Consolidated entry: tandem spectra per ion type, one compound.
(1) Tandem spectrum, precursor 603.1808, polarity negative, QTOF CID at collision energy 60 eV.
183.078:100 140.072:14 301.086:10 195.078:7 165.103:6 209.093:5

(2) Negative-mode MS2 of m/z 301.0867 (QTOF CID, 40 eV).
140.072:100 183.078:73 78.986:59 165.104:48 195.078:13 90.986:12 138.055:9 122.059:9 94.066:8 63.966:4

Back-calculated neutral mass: 302.0940 from 603.1808 as [2M-H]-; 302.0940 from 301.0867 as [M-H]-.
Question: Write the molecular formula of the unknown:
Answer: C12H18N2O5S
Question: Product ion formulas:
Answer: from the [M-H]- precursor, 195.078 C9H11N2O3-, 183.078 C8H11N2O3-, 165.104 C9H13N2O-, 140.072 C7H10NO2-, 78.986 CH3O2S-
Question: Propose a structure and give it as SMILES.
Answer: O=C(O)C1C2CCN(C(=O)N3CCS(=O)(=O)CC3)CC21
